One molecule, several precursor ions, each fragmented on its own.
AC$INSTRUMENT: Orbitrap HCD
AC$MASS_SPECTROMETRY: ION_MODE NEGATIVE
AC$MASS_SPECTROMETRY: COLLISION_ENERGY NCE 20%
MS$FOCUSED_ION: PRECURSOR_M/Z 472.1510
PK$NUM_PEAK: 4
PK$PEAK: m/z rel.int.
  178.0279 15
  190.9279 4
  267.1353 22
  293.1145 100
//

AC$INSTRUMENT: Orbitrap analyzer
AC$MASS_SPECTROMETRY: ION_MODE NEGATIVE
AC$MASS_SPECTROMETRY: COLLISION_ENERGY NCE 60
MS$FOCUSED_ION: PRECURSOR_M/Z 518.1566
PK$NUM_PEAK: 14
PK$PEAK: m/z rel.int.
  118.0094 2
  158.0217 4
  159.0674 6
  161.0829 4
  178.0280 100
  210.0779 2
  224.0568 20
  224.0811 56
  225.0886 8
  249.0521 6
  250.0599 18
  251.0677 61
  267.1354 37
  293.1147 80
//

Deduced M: 473.1583 from 472.1510 as [M-H]-; 473.1584 from 518.1566 as [M+HCOO]-.
So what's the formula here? C22H19F4N7O
Which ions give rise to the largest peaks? from the [M+HCOO]- precursor, 267.1354 C14H15N6-, 225.0886 C11H9N6-, 161.0829 C8H9N4-, 159.0674 C8H7N4-
Class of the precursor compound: Azoles / Pyrazoles
Structure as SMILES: CC(C)n1nc(-c2ccc(NC(=O)Nc3cc(C(F)(F)F)ccc3F)cc2)c2c(N)ncnc21
Record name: AD80
